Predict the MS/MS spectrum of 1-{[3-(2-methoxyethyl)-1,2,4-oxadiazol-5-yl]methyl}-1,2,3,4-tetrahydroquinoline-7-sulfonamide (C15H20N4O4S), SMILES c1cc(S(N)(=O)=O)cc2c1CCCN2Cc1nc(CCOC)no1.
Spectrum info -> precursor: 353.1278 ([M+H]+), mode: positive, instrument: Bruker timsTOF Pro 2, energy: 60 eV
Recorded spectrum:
mid: 132.0809 [C9H10N+]; 130.0625. high: 225.0695 [C10H13N2O2S+]; 145.0885 [C10H11N+]; 144.0814 [C10H10N+]; 143.0745 [C10H9N+]; 130.0655 [C9H8N+]; 117.0577.
CCS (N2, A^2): 172.4
